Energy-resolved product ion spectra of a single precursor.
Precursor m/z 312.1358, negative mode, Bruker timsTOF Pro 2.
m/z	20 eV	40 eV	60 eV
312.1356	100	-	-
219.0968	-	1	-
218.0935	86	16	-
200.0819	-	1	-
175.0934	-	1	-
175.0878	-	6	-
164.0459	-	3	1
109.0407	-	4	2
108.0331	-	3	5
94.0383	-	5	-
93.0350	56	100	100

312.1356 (C17H18N3O3-) dominates at low energy and 93.0350 (C6H5O-) at high energy.
adduct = [M-H]-
fragments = 218.0935 C11H12N3O2-, 93.0350 C6H5O-
formula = C17H19N3O3
smiles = NC(=O)c1c[nH]c(C(=O)N2CCC(Oc3ccccc3)CC2)c1
